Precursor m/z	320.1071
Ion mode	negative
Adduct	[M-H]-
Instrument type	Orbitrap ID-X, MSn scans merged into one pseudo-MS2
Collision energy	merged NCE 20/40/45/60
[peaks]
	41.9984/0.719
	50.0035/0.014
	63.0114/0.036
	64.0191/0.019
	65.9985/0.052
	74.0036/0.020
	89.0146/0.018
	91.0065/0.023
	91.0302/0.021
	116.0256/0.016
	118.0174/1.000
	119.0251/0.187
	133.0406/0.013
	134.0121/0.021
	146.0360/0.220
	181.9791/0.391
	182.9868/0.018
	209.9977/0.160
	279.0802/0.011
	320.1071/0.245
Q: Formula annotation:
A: C15H19N3O3S
Q: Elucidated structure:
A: Cc1noc2ncc(S(=O)(=O)NCCC3=CCCCC3)cc12
